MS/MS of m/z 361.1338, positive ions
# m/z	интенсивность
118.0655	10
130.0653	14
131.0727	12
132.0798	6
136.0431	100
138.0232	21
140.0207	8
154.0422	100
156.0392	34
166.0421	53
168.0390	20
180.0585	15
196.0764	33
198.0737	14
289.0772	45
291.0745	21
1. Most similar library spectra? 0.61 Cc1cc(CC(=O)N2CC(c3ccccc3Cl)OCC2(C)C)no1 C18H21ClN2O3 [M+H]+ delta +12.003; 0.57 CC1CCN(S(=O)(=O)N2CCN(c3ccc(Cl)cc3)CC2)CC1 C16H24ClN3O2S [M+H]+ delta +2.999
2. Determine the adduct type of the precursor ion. [M+H]+
3. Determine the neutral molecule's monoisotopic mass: 360.1274
4. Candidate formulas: C16H25ClN2O3S (-2.5 ppm), C20H16F4N2 (+4.3 ppm), C12H21ClN8OS (+4.9 ppm); 96 CHNOPSFCl formulas within 10 ppm
5. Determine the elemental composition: C16H25ClN2O3S
6. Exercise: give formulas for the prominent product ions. 289.0772 C12H18ClN2O2S+; 180.0585 C10H11ClN+; 166.0421 C9H9ClN+; 154.0422 C8H9ClN+; 136.0431 C4H10NO2S+; 131.0727 C9H9N+; 130.0653 C9H8N+; 118.0655 C8H8N+
7. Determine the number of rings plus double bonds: 5
8. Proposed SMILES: CCS(=O)(=O)NCCN1CC(c2ccccc2Cl)OCC1(C)C
9. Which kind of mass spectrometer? Bruker timsTOF Pro 2
10. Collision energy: 40 eV
11. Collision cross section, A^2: 177.4
